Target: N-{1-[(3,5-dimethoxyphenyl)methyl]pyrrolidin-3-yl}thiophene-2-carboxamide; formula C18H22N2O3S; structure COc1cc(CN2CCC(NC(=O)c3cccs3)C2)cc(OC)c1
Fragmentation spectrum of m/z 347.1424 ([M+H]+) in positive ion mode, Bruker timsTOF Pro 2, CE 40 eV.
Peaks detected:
BIG PEAKS | 151.076 [C9H11O2+]
MID-SIZE PEAKS | 91.055 [C7H7+],121.065 [C8H9O+]
SMALL PEAKS | 77.039 [C6H5+],110.990 [C5H3OS+]
Ion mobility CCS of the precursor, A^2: 184.9
